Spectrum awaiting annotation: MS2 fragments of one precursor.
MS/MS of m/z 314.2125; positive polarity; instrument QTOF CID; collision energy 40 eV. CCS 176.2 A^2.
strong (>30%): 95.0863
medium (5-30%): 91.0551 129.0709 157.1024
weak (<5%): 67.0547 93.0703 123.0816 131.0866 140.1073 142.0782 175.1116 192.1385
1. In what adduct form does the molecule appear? [M+H]+
2. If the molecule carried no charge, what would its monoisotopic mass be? 313.2042
3. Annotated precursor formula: C20H28NO2+
4. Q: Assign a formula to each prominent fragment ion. 157.1024 C12H13+; 129.0709 C10H9+; 123.0816 C8H11O+; 95.0863 C7H11+; 91.0551 C7H7+
5. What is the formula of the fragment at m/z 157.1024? C12H13+
6. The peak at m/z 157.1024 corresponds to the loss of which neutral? C8H15NO2
7. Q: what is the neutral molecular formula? C20H27NO2
8. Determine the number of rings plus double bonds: 8
9. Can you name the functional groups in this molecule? amide; benzene ring
10. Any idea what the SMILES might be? O=C(NCC1(c2ccccc2)CCOCC1)C1CC2CCC1C2
11. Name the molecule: N-[(4-phenyloxan-4-yl)methyl]bicyclo[2.2.1]heptane-2-carboxamide
